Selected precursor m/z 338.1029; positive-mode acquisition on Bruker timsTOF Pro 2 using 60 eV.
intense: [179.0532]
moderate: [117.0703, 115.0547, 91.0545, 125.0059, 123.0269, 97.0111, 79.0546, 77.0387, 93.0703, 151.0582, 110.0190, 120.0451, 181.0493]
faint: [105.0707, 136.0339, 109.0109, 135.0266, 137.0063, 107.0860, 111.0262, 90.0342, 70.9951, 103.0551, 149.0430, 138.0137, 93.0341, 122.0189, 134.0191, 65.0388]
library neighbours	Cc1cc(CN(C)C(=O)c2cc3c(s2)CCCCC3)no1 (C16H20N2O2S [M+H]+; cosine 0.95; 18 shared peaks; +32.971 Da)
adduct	[M+H]+
candidate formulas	C17H17F2NO2S (+2.4 ppm), C10H14F3N7OS (+7.0 ppm), C19H16ClN3O (-7.6 ppm), C12H20NO8P (+8.8 ppm); 79 CHNOPSFCl formulas within 10 ppm
formula	C17H17F2NO2S
fragments	136.0339 C8H8S+; 125.0059 C6H5OS+; 123.0269 C7H7S+; 110.0190 C6H6S+; 109.0109 C6H5S+; 97.0111 C5H5S+; 79.0546 C6H7+; 77.0387 C6H5+
rdbe	9
smiles	O=C(Nc1ccccc1OC(F)F)c1cc2c(s1)CCCCC2
